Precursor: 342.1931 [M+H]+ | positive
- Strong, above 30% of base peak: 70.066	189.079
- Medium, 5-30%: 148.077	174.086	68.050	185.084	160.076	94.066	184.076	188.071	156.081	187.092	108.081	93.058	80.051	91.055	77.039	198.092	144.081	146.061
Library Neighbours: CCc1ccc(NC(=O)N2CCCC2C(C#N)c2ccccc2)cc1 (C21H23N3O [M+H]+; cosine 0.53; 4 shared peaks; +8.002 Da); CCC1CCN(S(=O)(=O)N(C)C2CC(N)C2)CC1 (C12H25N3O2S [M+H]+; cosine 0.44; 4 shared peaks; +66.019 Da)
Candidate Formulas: C13H26F3N5S (-0.8 ppm), C18H23N5O2 (+1.9 ppm), C17H27NO6 (+5.8 ppm), C12H28ClN5O4 (+8.3 ppm), C11H28N5O5P (+8.8 ppm); 33 CHNOPSFCl formulas within 10 ppm
Formula: C18H23N5O2
Fragments: 189.079 C9H9N4O+, 185.084 C10H9N4+, 148.077 C9H10NO+, 70.066 C4H8N+, 68.050 C4H6N+
Diagnostic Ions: 77.039 = phenyl, 70.066 = pyrrolinium (proline/pyrrolidine immonium)
Groups: amide; secondary amine; benzene ring; pyrrolidine
Smiles: Cc1cc(C)c2c(c1)N(C(=O)c1nnn(C3CCNC3)c1C)CCO2
Name: 6,8-dimethyl-4-[5-methyl-1-(pyrrolidin-3-yl)-1H-1,2,3-triazole-4-carbonyl]-3,4-dihydro-2H-1,4-benzoxazine
Instrument: Bruker timsTOF Pro 2
Collision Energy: 60 eV
Ccs: 181.9
